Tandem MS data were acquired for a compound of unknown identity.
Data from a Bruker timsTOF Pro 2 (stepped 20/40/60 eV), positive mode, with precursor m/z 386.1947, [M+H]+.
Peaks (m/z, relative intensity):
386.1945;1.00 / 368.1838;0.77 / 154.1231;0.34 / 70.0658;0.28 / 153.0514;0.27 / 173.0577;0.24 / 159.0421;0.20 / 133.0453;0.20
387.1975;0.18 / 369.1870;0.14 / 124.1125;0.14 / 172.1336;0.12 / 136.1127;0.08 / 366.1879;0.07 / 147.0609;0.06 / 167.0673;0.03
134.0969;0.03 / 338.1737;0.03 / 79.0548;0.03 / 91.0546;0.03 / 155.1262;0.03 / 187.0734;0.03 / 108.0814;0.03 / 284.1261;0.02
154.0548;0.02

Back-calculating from [M+H]+, 386.1947 - 1.0073 yields a neutral mass of 385.1874 Da.
Note: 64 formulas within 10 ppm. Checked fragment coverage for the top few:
C15H32FN3O3S2 +1.3 ppm, 75%
C20H26F3NO3 +2.5 ppm, 89%
C14H28FN3O8 +3.6 ppm, 74%
C14H27F3N5O2P +5.1 ppm, 81%
Final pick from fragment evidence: C20H26F3NO3, at +2.5 ppm, RDBE 7.
What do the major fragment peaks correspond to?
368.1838 C20H25F3NO2+, loss of water (H2O)
173.0577 C9H8F3+, loss of C11H19NO3
154.1231 C9H16NO+, loss of C11H11F3O2
153.0514 C9H7F2+, loss of C11H20FNO3
70.0658 C4H8N+, loss of C16H19F3O3; pyrrolinium (proline/pyrrolidine immonium)
Formula C20H26F3NO3 - structure CC(CC(=O)N1CCCC1C1COCCC1O)c1ccccc1C(F)(F)F.
